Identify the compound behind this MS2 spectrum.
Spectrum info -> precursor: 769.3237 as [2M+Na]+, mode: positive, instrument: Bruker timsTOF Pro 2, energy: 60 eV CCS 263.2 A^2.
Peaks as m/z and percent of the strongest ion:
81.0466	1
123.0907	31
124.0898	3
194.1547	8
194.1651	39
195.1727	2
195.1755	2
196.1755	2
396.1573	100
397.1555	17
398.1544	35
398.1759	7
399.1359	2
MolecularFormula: C19H24ClN5O
Can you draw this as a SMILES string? o1c(CN(CCC)Cc2ccn(C(C)C)n2)nnc1-c1ccccc1Cl
